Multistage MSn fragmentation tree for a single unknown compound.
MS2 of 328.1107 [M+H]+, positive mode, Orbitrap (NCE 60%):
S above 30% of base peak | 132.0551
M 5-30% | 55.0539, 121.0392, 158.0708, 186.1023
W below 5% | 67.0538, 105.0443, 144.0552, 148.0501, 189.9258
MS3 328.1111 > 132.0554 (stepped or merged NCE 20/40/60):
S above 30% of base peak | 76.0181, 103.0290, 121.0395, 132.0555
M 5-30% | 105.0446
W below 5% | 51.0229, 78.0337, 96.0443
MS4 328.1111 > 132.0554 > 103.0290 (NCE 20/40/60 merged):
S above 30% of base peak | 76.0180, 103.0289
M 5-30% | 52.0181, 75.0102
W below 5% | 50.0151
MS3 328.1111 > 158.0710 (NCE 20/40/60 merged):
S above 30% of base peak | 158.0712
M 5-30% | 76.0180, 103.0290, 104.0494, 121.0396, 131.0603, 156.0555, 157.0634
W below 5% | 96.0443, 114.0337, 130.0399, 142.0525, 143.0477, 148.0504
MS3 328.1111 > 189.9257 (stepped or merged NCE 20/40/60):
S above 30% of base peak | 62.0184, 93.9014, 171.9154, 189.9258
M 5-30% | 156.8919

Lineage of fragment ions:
C17H18N3O2S+ -(C10H12O2S)-> C7H6N3+ -(CH3N)-> C6H3N2+
C17H18N3O2S+ -(C8H10O2S)-> C9H8N3+
Q: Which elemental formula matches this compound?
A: C17H17N3O2S
Q: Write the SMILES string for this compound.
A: N#Cc1cccc(N2CCC(S(=O)(=O)c3ccccc3)CC2)n1
